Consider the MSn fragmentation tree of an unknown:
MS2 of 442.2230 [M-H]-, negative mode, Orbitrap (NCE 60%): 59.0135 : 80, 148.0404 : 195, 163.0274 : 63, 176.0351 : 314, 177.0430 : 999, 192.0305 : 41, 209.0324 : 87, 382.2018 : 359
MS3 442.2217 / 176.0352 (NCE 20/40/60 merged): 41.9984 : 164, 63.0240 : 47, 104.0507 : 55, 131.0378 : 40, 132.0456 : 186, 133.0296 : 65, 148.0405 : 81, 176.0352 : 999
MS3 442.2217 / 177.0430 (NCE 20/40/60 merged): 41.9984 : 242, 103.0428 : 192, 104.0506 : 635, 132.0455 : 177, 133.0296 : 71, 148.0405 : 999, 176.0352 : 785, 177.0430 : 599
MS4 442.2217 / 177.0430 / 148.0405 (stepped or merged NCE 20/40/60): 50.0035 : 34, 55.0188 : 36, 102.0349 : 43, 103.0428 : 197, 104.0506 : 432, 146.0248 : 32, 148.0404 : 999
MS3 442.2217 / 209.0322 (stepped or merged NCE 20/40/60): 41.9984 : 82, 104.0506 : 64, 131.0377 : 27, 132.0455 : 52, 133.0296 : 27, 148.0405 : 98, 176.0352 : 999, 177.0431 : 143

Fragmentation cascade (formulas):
C25H32NO6-, minus C16H26O3 gives C9H6NO3-
C25H32NO6-, minus C16H25O3 gives C9H7NO3-, minus CHO gives C8H6NO2-
formula	C25H33NO6
class	Organoheterocyclic compounds > Isoindoles and derivatives > Isoindoles
smiles	CC(=O)OC1C(O)CC2(C)C(CCC(C)C23Cc2c(O)cc4c(c2O3)CNC4=O)C1(C)C
name	Chartarlactam K
reported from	Stachybotrys chartarum
